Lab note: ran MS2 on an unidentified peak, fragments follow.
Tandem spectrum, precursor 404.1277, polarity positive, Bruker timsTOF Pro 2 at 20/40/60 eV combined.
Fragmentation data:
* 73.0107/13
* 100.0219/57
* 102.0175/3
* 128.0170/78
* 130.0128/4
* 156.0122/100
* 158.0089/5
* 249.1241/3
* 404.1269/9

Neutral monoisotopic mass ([M+H]+): 404.1277 - 1.0073 = 403.1204 Da
158 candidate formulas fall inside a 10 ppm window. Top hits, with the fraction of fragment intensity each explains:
C15H17F4N7S +0.5 ppm, 100%
C19H21N3O5S +0.6 ppm, 100%
C17H23F2N3O2S2 +1.1 ppm, 100%
C12H21N9O3S2 -1.1 ppm, 100%
Explained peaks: C19H21N3O5S ties C15H17F4N7S. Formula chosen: C19H21N3O5S (+0.6 ppm, RDBE 11).
Explained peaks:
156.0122 C6H6NO2S+, loss of C13H16N2O3
128.0170 C5H6NOS+, loss of C14H16N2O4
100.0219 C4H6NS+, loss of C15H16N2O5
Formula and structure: C19H21N3O5S; Cc1csc(=O)n1CC(=O)N1CC(C(=O)N2CCOCC2)Oc2ccccc21
